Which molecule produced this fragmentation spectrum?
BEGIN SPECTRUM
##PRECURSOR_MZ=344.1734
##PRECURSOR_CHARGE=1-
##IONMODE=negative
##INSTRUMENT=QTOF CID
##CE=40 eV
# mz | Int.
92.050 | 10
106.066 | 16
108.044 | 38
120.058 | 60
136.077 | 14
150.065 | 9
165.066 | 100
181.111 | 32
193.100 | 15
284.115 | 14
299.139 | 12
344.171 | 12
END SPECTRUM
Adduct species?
[M-H]-
Deduce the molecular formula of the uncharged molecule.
C17H23N5O3
2D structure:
CCOc1nccc(C)c1C(=O)N(C)CC1OCCC1c1ncn[nH]1
Name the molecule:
2-ethoxy-N,4-dimethyl-N-{[(2S,3S)-3-(1H-1,2,4-triazol-5-yl)oxolan-2-yl]methyl}pyridine-3-carboxamide
